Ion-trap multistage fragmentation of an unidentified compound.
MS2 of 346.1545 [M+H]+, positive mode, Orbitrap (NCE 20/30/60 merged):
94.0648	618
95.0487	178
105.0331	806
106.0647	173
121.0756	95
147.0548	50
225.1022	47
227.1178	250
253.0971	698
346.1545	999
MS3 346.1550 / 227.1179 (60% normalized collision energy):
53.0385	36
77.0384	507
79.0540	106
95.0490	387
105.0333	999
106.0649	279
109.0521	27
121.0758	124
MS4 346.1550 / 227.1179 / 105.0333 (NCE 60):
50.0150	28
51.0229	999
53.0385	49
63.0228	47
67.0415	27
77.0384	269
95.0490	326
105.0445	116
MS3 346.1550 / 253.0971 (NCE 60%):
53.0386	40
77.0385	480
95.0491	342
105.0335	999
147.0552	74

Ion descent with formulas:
C21H20N3O2+, minus C7H5NO gives C14H15N2O+, minus C7H10N2 gives C7H5O+
C21H20N3O2+, minus C6H7N gives C15H13N2O2+
{"formula": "C21H19N3O2", "smiles": "C(=O)(Nc1ccc(NC(=O)Nc2ccccc2)cc1C)c1ccccc1"}
